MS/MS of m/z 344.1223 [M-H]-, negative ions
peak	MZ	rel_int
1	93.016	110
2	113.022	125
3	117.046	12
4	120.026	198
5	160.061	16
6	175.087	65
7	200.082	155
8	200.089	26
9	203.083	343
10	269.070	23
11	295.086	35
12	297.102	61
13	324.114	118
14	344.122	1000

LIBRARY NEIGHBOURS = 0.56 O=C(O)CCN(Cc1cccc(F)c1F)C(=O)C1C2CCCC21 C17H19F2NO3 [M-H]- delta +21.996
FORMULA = C18H17F2N3O2
FRAGMENTS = 203.083 C11H11N2O2-, 200.082 C11H10N3O-, 120.026 C7H3FN-
GROUPS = amide, lactam, aniline nitrogen, benzene ring, aryl fluoride
SMILES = CN1CCC(=O)Nc2cc(C(=O)NCc3cc(F)ccc3F)ccc21
NAME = N-[(2,5-difluorophenyl)methyl]-1-methyl-4-oxo-2,3,4,5-tetrahydro-1H-1,5-benzodiazepine-7-carboxamide
INSTRUMENT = Bruker timsTOF Pro 2
COLLISION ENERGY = 20/40/60 eV combined
CCS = 187.2
